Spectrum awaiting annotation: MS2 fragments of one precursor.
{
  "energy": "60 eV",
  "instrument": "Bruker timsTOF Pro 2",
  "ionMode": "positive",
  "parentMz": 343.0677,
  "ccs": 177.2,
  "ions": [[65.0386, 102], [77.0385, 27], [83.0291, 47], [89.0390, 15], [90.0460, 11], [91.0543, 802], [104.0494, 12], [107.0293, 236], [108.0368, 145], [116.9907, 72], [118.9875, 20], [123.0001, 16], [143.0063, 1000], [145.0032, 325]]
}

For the [M+H]+ case the neutral comes to 343.0677 - 1.0073 = 342.0604 Da.
Mass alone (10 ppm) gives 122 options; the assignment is C15H16ClFN2O2S, error -0.2 ppm, RDBE 8.
Product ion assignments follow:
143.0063 C7H5ClF+, loss of C8H12N2O2S
108.0368 C7H5F+, loss of C8H12ClN2O2S
107.0293 C7H4F+, loss of C8H13ClN2O2S
91.0543 C7H7+, loss of C8H10ClFN2O2S; benzyl/tropylium
Structural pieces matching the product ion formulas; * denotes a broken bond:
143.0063 *Cc1c(F)cccc1Cl
108.0368 *Cc1c(*)cccc1F
107.0293 *Cc1c(*)cccc1F
91.0543 *Cc1cccc(*)c1
Assigned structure CNS(=O)(=O)c1cccc(CNCc2c(F)cccc2Cl)c1; molecular formula C15H16ClFN2O2S.
